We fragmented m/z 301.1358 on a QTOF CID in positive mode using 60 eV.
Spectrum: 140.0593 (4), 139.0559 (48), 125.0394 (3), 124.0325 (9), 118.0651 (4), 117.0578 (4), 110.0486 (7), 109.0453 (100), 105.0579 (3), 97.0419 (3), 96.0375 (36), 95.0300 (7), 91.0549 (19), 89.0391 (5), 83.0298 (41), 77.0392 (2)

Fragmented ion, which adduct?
[M+H]+
Formula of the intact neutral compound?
C17H17FN2O2
Q: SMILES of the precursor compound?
COc1ccc(F)c(CNc2ccc3c(c2)C(=O)NCC3)c1
